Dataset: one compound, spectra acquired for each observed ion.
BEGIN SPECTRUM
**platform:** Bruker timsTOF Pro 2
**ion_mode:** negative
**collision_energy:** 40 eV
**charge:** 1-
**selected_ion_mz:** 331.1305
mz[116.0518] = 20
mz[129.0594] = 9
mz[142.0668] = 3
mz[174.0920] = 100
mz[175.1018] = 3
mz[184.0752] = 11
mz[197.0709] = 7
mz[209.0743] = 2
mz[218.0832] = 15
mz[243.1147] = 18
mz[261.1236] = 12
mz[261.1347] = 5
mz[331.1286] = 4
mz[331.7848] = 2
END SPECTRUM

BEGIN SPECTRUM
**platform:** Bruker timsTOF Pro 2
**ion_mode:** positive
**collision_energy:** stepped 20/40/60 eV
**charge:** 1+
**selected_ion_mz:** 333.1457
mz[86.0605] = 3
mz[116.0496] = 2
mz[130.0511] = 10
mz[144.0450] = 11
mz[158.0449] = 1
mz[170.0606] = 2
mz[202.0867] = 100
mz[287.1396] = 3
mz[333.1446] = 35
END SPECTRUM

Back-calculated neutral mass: 332.1378 from 331.1305 as [M-H]-, 332.1384 from 333.1457 as [M+H]+.
Provide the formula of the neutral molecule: C17H20N2O5
Propose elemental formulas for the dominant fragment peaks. from the [M-H]- precursor, 243.1147 C14H15N2O2-, 175.1018 C11H13NO-, 174.0920 C11H12NO-, 129.0594 C9H7N-, 116.0518 C8H6N-
Connectivity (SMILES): COCCn1cc(C(=O)N2CCOC(C(=O)O)C2)c2ccccc21
Library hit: 4-[1-(2-methoxyethyl)-1H-indole-3-carbonyl]morpholine-2-carboxylic acid
